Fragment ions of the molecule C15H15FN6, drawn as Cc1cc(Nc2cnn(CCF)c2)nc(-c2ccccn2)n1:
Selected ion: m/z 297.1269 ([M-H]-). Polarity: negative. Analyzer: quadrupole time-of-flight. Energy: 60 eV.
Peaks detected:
Strong, 30-100%: m/z 155.050 208.077 234.080
Medium, 5-30%: m/z 105.033 185.084 195.066 209.083 210.080 233.092 248.095
Weak, 0-5%: m/z 28.017 117.043
CCS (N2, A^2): 172.4
